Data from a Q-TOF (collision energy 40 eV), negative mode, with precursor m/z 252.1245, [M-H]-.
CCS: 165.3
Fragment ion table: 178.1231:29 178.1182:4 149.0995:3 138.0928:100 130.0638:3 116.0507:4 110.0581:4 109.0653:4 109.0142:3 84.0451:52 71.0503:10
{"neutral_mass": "253.1314", "precursor_ion": "C13H18NO4-", "fragments": "178.1231 C11H16NO-; 138.0928 C8H12NO-; 109.0653 C7H9O-; 84.0451 C4H6NO-; 71.0503 C4H7O-", "formula": "C13H19NO4", "rdbe": "5", "groups": "carboxylic acid, amide", "smiles": "CC1(C)C(NC(=O)C2CC2C(=O)O)C2CCOC21"}
